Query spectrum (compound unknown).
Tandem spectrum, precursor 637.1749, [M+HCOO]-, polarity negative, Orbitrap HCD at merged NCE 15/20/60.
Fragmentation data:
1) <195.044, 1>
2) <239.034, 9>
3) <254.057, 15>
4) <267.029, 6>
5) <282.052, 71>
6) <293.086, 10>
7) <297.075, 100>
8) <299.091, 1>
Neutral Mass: 592.1792
Precursor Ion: C29H33O16-
Formula: C28H32O14
Rdbe: 13
Class: Isoflavonoid O-glycosides
Np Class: Shikimates and Phenylpropanoids / Isoflavonoids / Isoflavones
Smiles: COc1ccc(-c2coc3cc(OC4OC(COC5OCC(O)(CO)C5O)C(O)C(O)C4O)c(OC)cc3c2=O)cc1
Main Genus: Glycosmis
